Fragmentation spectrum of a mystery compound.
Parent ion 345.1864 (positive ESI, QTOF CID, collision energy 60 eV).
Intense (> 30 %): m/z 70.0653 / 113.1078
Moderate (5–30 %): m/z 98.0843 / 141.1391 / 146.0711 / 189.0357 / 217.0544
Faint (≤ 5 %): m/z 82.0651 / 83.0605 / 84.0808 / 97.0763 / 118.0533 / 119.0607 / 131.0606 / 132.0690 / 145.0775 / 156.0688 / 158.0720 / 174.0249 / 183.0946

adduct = [M+H]+
neutral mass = 344.1783
precursor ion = C17H25N6S+
fragments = 113.1078 C6H13N2+; 98.0843 C5H10N2+; 70.0653 C4H8N+
formula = C17H24N6S
rdbe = 9
smiles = C1CN(C)CCN1CCCSc1nnc2n(C)c3ccccc3n12
